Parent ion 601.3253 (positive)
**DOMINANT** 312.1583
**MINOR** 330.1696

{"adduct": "[2M+Na]+", "neutral_mass": "289.1678", "formula": "C17H23NO3", "instrument": "Bruker timsTOF Pro 2", "collision_energy": "20 eV", "ccs": "261.2"}
